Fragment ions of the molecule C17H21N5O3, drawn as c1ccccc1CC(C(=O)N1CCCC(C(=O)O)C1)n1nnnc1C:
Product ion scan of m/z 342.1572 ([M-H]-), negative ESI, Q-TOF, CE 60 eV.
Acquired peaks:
83.0358 | 100 <C2H3N4->
116.0508 | 10 <C8H6N->
128.0720 | 25 <C6H10NO2->
Collision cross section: 179.1
